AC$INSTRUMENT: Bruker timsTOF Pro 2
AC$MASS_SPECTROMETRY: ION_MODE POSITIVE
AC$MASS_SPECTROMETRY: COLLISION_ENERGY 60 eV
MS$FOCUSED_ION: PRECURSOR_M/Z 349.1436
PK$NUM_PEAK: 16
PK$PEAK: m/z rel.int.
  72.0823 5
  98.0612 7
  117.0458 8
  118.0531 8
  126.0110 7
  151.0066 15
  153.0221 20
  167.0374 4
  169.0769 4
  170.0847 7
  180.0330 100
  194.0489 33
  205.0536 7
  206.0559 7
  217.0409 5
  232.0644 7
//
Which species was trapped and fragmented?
[M+H]+
Which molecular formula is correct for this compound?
C17H21ClN4O2
Name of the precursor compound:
5-chloro-2-[3-hydroxy-3-(pyrrolidine-1-carbonyl)piperidin-1-yl]-4-methylpyridine-3-carbonitrile
Any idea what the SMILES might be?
Cc1c(Cl)cnc(N2CCCC(O)(C(=O)N3CCCC3)C2)c1C#N
